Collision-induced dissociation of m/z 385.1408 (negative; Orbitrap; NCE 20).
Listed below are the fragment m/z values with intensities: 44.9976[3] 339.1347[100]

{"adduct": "[M+HCOO]-", "neutral_mass": "340.1423", "candidate_formulas": "C10H22FN6O4P (+0.5 ppm), C19H20N2O4 (+0.9 ppm), C12H20N8O2S (-1.2 ppm), C7H20F4N8OS (+2.7 ppm), C14H29ClN2OS2 (+4.7 ppm); 29 CHNOPSFCl formulas within 5 ppm", "formula": "C19H20N2O4", "precursor_ion": "C20H21N2O6-", "fragments": "339.1347 C19H19N2O4-", "smiles": "CCOc1ccc(C(=O)Nc2ccc3c(c2)CC(=O)N3)cc1OCC"}
